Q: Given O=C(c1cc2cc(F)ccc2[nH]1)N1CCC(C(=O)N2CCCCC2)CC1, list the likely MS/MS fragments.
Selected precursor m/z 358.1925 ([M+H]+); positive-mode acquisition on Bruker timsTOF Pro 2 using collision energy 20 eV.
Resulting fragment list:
small (0-5%): [162.035 [C9H5FNO+]]
medium (5-30%): [223.145 [C12H19N2O2+]	273.104 [C15H14FN2O2+]]
large (30-100%): [197.165 [C11H21N2O+]	358.193 [C20H25FN3O2+]]
